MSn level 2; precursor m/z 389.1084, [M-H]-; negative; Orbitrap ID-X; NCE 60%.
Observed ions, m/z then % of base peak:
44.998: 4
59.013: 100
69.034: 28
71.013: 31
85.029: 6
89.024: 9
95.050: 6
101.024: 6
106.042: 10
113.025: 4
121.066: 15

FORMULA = C16H22O11
FRAGMENTS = 71.013 C3H3O2-, 69.034 C4H5O-, 59.013 C2H3O2-
SMILES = CC1OC(=O)CC2C(C(=O)O)=COC(OC3OC(CO)C(O)C(O)C3O)C12
